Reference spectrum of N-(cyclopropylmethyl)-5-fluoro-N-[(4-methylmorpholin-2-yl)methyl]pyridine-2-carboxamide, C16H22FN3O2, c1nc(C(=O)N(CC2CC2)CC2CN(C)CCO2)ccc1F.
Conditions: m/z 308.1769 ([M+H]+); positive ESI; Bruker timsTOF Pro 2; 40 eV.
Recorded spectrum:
**>30%** 88.0760 112.0760 114.0917
**5-30%** 70.0655 72.0812 86.0968 96.0246 96.0810 110.0405 124.0196 126.0354 137.0511 168.1381 179.0622 254.1297
**<5%** 84.0814 100.0759 150.0713 153.0460 180.0831
